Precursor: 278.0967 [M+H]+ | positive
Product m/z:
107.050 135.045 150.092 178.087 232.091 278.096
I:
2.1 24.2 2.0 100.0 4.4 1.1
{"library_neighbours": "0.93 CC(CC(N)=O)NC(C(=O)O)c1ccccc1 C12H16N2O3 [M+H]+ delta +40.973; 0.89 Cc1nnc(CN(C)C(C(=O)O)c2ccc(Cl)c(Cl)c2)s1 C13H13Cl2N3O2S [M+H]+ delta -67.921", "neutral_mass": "277.0885", "candidate_formulas": "C8H10F3N7O (-1.7 ppm), C13H15N3O2S (+3.3 ppm), C10H19ClF3NS (+5.6 ppm), C15H13F2NO2 (-7.3 ppm), C10H19N3O2S2 (-8.8 ppm); 32 CHNOPSFCl formulas within 10 ppm", "formula": "C13H15N3O2S", "precursor_ion": "C13H16N3O2S+", "fragments": "232.091 C12H14N3S+, 178.087 C10H12NO2+, 135.045 C8H7O2+", "smiles": "Cc1nnc(CN(C)C(C(=O)O)c2ccccc2)s1", "instrument": "Bruker timsTOF Pro 2", "collision_energy": "20 eV", "ccs": "160.5"}
